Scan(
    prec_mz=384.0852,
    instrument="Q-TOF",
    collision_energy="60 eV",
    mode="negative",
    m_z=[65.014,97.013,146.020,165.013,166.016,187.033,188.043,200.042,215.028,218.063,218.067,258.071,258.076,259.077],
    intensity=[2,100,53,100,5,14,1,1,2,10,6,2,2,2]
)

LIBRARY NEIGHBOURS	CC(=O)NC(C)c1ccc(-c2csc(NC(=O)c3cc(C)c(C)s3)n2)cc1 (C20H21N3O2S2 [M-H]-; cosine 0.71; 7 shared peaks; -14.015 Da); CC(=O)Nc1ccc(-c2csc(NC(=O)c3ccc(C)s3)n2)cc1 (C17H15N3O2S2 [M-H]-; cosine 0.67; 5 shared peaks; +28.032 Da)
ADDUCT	[M-H]-
NEUTRAL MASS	385.0919
CANDIDATE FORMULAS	C19H19N3O2S2 (+1.6 ppm), C16H17F2N3O4S (+4.4 ppm), C15H16F5NO5 (-6.2 ppm); 153 CHNOPSFCl formulas within 10 ppm
FORMULA	C19H19N3O2S2
FRAGMENTS	187.033 C10H7N2S-, 97.013 C5H5S-
RDBE	12
SMILES	CC(=O)NCCc1ccc(-c2csc(NC(=O)c3ccc(C)s3)n2)cc1
NAME	N-{4-[4-(2-acetamidoethyl)phenyl]-1,3-thiazol-2-yl}-5-methylthiophene-2-carboxamide
